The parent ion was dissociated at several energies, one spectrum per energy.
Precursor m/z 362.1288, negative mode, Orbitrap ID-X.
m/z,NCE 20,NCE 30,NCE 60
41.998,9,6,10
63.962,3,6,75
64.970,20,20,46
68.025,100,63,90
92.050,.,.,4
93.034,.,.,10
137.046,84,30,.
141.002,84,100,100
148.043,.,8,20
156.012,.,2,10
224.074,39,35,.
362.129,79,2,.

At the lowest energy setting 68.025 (C2H2N3-) is the base peak; at the highest, 141.002 (C6H5O2S-) is.
1. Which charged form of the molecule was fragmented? [M-H]-
2. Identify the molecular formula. C16H21N5O3S
3. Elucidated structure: O=C(NCCn1cncn1)c1ccccc1S(=O)(=O)N1CCCCC1
